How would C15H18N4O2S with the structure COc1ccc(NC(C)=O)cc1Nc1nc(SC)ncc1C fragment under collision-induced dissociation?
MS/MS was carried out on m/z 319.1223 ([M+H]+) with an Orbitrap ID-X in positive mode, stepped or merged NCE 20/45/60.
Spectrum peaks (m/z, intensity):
74.006   3
171.055   3
189.090   7
197.082   4
213.077   2
214.085   2
215.093   3
245.086   3
257.103   12
261.081   5
287.096   63
303.092   2
304.099   4
319.122   100
